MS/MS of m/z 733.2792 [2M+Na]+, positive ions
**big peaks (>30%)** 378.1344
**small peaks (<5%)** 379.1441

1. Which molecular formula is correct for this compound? C17H25NO5S
2. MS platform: Bruker timsTOF Pro 2
3. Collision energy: 20 eV
4. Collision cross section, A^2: 269.4
